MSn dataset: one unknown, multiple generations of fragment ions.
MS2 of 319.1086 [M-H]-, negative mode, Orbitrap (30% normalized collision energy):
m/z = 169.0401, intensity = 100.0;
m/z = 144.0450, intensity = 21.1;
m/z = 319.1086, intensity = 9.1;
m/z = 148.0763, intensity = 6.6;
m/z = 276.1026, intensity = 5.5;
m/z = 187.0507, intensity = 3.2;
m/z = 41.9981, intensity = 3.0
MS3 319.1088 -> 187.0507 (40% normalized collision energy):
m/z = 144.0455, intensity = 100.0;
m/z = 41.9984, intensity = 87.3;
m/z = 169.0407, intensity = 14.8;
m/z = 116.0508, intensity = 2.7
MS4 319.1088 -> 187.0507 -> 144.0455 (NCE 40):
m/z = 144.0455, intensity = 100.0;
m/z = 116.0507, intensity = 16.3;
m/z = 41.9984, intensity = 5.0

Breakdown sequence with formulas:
C19H15N2O3- -(C9H8O)-> C10H7N2O2- -(CHNO)-> C9H6NO-
1. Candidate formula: C19H16N2O3
2. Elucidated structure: CC1Oc2ccccc2C1NC(=O)c1c[nH]c(=O)c2ccccc12
